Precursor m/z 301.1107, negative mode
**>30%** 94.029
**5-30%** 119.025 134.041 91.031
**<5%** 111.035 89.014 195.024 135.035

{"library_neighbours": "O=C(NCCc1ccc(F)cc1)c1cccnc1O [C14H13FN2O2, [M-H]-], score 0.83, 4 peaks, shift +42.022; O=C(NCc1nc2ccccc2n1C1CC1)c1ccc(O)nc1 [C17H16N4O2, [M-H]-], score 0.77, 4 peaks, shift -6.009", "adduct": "[M-H]-", "candidate_formulas": "C15H15FN4O2 (+0.2 ppm), C15H23FOS2 (+1.8 ppm), C17H19ClN2O (-2.0 ppm), C9H21Cl2FN6 (-3.0 ppm), C18H14N4O (+4.0 ppm); 42 CHNOPSFCl formulas within 10 ppm", "formula": "C15H15FN4O2", "groups": "amide; pyridine; piperazine; aryl fluoride", "name": "2-[4-(5-fluoropyridin-2-yl)piperazine-1-carbonyl]pyridin-4-ol", "smiles": "O=C(c1cc(O)ccn1)N1CCN(c2ccc(F)cn2)CC1", "instrument": "Bruker timsTOF Pro 2", "collision_energy": "60 eV", "ccs": "193.7"}
